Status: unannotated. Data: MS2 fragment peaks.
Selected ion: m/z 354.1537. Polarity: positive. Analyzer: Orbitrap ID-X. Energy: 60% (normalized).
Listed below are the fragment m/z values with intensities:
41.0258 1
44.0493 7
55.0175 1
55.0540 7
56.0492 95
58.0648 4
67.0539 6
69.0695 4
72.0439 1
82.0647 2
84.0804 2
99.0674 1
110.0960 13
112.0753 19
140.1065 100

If [M+H]+ is correct, the neutral compound is 354.1537 - 1.0073 = 353.1464 Da.
Accurate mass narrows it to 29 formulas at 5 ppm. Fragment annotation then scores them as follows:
C11H24N5O6P 0.0 ppm, 100%
C16H18F3N5O +0.2 ppm, 100%
C17H23NO7 -2.9 ppm, 100%
C13H19N7O5 +4.7 ppm, 100%
Both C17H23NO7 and C16H18F3N5O rationalize the MS/MS pattern to the same extent, and the correct formula is C16H18F3N5O (+0.2 ppm, RDBE 9).
Explaining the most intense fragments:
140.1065 C8H14NO+, loss of C8H5F3N4
112.0753 C6H10NO+, loss of C10H9F3N4
110.0960 C7H12N+, loss of C9H7F3N4O
67.0539 C5H7+, loss of C11H12F3N5O
56.0492 C3H6N+, loss of C13H13F3N4O
55.0540 C4H7+, loss of C12H12F3N5O
44.0493 C2H6N+, loss of C14H13F3N4O
Explained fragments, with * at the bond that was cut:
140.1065 *CN1CCOC2(CCC2)C1
67.0539 *CC1(*)CCC1
55.0540 *C1(*)CCC1
These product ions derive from FC(F)(F)c1ccc(-n2nnnc2CN2CCOC3(CCC3)C2)cc1, molecular formula C16H18F3N5O.
